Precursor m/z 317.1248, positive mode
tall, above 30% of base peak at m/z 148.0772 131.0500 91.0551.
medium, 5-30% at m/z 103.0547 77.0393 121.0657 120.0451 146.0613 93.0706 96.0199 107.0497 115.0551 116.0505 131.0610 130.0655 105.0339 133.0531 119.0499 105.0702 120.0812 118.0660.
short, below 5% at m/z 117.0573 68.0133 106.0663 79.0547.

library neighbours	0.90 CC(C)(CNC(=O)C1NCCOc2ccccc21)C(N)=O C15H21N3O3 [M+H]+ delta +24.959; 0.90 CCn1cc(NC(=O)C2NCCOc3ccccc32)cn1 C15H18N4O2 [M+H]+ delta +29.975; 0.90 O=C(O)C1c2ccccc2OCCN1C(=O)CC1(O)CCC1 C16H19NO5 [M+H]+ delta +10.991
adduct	[M+H]+
neutral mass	316.1172
formula	C15H16N4O4
fragments	148.0772 C9H10NO+; 146.0613 C9H8NO+; 131.0500 C9H7O+; 121.0657 C8H9O+; 120.0451 C7H6NO+; 103.0547 C8H7+; 91.0551 C7H7+; 77.0393 C6H5+
name	4-(1-ethyl-1H-1,2,3-triazole-5-carbonyl)-2,3,4,5-tetrahydro-1,4-benzoxazepine-5-carboxylic acid
smiles	n1ncc(C(=O)N2CCOc3ccccc3C2C(=O)O)n1CC
instrument	Bruker timsTOF Pro 2
collision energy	60 eV
ccs	170.4
